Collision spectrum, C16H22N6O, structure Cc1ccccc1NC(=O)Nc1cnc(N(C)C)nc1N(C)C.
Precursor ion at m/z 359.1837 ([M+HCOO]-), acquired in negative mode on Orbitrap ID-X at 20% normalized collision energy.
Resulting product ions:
over 30%: 313.1780, 180.1252, 106.0661
5 to 30%: 44.9979
